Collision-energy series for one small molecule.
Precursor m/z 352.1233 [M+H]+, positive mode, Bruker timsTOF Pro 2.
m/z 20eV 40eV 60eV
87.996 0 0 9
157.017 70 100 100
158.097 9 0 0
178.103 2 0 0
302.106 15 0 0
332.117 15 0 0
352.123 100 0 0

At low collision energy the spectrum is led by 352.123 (C17H20ClFN3O2+); at high energy, 157.017 (C6H6ClN2O+) takes over.
For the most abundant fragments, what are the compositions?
332.117 C17H19ClN3O2+; 157.017 C6H6ClN2O+
Formula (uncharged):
C17H19ClFN3O2
In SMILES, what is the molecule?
Cc1c(Cl)c(C(=O)N2CC(c3ccccc3)C(F)(CO)C2)nn1C
